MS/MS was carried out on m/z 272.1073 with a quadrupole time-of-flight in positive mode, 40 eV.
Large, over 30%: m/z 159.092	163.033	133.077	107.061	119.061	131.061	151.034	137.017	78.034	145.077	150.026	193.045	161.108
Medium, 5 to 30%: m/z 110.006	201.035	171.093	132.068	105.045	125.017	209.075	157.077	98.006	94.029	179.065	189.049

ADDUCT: [M+H]+
FORMULA: C11H17N3O3S
SMILES: NS(=O)(=O)c1cccnc1N1CCCC(CO)C1
